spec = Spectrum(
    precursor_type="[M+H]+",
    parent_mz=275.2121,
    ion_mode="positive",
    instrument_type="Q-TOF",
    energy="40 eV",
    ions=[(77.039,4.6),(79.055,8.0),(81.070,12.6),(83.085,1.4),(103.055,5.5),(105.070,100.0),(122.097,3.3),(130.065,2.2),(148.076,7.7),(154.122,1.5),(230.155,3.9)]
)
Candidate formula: C17H26N2O. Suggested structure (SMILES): CN(C)C1CCCC(C(=O)NCCc2ccccc2)C1. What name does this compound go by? 3-(dimethylamino)-N-(2-phenylethyl)cyclohexane-1-carboxamide.
